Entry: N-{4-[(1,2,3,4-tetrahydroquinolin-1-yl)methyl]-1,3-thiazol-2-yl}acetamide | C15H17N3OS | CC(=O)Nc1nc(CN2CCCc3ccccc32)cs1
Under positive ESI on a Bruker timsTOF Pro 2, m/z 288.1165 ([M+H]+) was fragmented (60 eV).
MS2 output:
[69.046,98] [70.996,411] [86.006,249](C3H4NS+) [113.017,1000](C4H5N2S+) [117.058,140](C8H7N+) [118.065,110](C8H8N+) [132.081,617](C9H10N+) [170.097,103]
